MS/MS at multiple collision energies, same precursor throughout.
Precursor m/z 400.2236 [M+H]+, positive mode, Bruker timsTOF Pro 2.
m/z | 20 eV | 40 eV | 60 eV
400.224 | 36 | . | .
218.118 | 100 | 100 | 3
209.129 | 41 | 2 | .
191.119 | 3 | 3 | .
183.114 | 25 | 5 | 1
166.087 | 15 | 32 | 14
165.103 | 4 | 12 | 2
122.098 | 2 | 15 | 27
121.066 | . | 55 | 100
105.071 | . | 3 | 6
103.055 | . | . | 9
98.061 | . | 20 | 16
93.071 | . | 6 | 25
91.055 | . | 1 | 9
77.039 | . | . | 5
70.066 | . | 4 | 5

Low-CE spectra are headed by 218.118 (C13H16NO2+); high-CE spectra are headed by 121.066 (C8H9O+).
Q: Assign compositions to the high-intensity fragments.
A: 218.118 C13H16NO2+; 209.129 C11H17N2O2+; 183.114 C9H15N2O2+; 166.087 C9H12NO2+; 165.103 C9H13N2O+; 122.098 C8H12N+; 121.066 C8H9O+; 98.061 C5H8NO+
Q: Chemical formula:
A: C22H29N3O4
Q: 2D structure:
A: CC(NC(=O)N1CC2CC3CC2C1C3O)c1ccc(OCC(=O)NC2CC2)cc1
